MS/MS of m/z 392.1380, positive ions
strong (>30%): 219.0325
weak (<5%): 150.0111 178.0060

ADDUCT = [M+H]+
FORMULA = C19H22ClN3O4
PRECURSOR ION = C19H23ClN3O4+
SMILES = Cc1nn(-c2ccc(Cl)cc2)cc1C(=O)N(CCC(=O)O)C1CCOCC1
NAME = 3-{1-[1-(4-chlorophenyl)-3-methyl-1H-pyrazol-4-yl]-N-(oxan-4-yl)formamido}propanoic acid
INSTRUMENT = Bruker timsTOF Pro 2
COLLISION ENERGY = 40 eV
CCS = 195.3
